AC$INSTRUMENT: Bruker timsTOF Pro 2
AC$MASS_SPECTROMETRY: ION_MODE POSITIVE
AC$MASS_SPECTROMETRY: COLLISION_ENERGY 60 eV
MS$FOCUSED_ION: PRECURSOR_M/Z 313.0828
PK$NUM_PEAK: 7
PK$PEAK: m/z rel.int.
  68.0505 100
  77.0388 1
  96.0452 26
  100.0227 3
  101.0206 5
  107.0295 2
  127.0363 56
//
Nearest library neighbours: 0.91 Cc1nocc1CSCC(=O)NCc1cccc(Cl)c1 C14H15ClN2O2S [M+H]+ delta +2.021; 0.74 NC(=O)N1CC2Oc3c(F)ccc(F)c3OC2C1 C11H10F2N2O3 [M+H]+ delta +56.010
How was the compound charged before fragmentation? [M+H]+
What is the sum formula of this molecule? C14H14F2N2O2S
Hydrogen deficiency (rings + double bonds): 8
Structure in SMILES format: Cc1nocc1CSCC(=O)NCc1cc(F)cc(F)c1
